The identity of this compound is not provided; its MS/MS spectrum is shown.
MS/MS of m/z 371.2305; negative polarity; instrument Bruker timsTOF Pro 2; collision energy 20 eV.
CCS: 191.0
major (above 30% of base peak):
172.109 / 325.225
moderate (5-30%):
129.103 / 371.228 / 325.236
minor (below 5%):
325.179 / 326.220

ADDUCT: [M+HCOO]-
NEUTRAL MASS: 326.2318
PRECURSOR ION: C17H31N4O5-
FRAGMENTS: 325.225 C16H29N4O3-, 172.109 C7H14N3O2-, 129.103 C6H13N2O-
NEUTRAL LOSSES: CH2O2 (formic acid from the adduct) to 325.225
FORMULA: C16H30N4O3
RDBE: 4
GROUPS: amide, urea
SMILES: CC(C)NC(=O)CCNC(=O)NCCC(=O)N1CCCCCC1
